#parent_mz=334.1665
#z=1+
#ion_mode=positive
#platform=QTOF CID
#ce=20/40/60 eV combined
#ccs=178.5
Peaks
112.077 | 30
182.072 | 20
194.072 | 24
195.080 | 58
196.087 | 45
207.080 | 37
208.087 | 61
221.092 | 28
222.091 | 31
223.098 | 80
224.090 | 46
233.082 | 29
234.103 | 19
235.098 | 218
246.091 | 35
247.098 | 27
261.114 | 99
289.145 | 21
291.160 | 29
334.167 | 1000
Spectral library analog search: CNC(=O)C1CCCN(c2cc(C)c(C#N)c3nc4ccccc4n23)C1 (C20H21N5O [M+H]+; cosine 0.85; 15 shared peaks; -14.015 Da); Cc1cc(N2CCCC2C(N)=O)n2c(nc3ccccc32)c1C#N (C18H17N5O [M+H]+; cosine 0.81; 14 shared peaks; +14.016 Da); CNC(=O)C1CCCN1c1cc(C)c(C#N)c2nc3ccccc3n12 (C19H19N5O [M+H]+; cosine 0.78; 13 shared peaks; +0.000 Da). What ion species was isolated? [M+H]+. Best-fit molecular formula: C19H19N5O. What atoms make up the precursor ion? C19H20N5O+. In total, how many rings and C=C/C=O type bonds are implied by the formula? 13. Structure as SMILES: Cc1cc(N2CCCC(C(N)=O)C2)n2c(nc3ccccc32)c1C#N.
